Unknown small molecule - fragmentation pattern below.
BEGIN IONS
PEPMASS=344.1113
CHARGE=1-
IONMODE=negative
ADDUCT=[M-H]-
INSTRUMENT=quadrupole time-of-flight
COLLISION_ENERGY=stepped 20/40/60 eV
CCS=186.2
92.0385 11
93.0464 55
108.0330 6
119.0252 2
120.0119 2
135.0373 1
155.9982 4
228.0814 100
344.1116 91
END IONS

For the [M-H]- case the neutral comes to 344.1113 + 1.0073 = 345.1186 Da.
Within 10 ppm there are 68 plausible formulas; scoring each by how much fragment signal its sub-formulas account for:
C12H17F2N7OS +0.7 ppm, 100%
C14H23N3O3S2 +1.4 ppm, 97%
C9H18F3N7O2S -2.6 ppm, 99%
C11H16FN7O5 -3.2 ppm, 99%
Spectrum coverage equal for C14H23N3O3S2 and C12H17F2N7OS. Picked C14H23N3O3S2, +1.4 ppm, RDBE 5.
Fragment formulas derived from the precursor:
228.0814 C9H14N3O2S-, loss of C5H8OS
155.9982 C5H4N2O2S-, loss of C9H18NOS
93.0464 C5H5N2-, loss of C9H17NO3S2
92.0385 C5H4N2-, loss of C9H18NO3S2
Which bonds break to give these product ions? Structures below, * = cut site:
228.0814 *Nc1ccc(S(=O)(=O)NC(C)(C)C)cn1
93.0464 *Nc1ccc(*)cn1
92.0385 *Nc1ccc(*)cn1
The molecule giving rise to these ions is c1(NC(=O)C(CC)SC)ccc(S(=O)(=O)NC(C)(C)C)cn1 (C14H23N3O3S2).
